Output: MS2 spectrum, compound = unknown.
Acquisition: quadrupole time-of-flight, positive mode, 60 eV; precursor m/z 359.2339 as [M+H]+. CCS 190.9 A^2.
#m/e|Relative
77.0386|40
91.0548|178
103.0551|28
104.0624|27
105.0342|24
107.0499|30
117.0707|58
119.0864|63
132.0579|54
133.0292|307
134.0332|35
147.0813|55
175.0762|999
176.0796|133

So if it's [M+H]+, the molecule itself is 359.2339 - 1.0073 = 358.2266 Da.
10 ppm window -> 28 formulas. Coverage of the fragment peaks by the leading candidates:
C21H30N2O3 +2.7 ppm, 90%
C16H31ClN6O +5.1 ppm, 64%
C18H32ClFN4 -9.3 ppm, 67%
Final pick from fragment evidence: C21H30N2O3, at +2.7 ppm, RDBE 8.
Here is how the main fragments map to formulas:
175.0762 C11H11O2+, loss of C10H20N2O
147.0813 C10H11O+, loss of C11H20N2O2
133.0292 C8H5O2+, loss of C13H26N2O
132.0579 C9H8O+, loss of C12H23N2O2
119.0864 C9H11+, loss of C12H20N2O3
117.0707 C9H9+, loss of C12H22N2O3
107.0499 C7H7O+, loss of C14H24N2O2
91.0548 C7H7+, loss of C14H24N2O3; benzyl/tropylium
77.0386 C6H5+, loss of C15H26N2O3; phenyl
Cleaved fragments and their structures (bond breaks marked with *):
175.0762 *C(=O)c1ccc2c(c1)CC(C)(C)O2
147.0813 *c1ccc2c(c1)CC(C)(C)O2
This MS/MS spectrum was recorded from O1CCCN(C2CCN(C(=O)c3ccc4c(c3)CC(C)(C)O4)CC2)CC1, which has the formula C21H30N2O3.
